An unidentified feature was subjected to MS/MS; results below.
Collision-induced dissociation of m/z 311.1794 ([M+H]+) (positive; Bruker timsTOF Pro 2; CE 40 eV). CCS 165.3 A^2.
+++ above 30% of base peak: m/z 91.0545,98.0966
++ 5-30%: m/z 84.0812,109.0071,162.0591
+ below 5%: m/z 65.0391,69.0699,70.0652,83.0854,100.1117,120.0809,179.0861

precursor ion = C16H27N2O2S+
formula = C16H26N2O2S
smiles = CC1CCCN(S(=O)(=O)NC(C)CCc2ccccc2)C1
